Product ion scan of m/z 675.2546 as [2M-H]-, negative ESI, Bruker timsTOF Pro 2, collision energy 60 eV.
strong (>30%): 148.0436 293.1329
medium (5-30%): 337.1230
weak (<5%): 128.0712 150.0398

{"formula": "C16H22N2O4S", "precursor_ion": "C32H43N4O8S2-", "smiles": "CC1CN(S(=O)(=O)N2CCCC(C(=O)O)C2)Cc2ccccc21"}
